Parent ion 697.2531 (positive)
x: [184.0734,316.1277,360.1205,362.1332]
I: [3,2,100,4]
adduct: [2M+Na]+
formula: C20H19NO4
fragments: 360.1205 C20H19NNaO4+
groups: carboxylic acid; amide; benzene ring; furan
smiles: Cc1c(C(=O)NCC(C)(C(=O)O)c2ccccc2)oc2ccccc12
instrument: Bruker timsTOF Pro 2
collision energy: 60 eV
ccs: 263.8
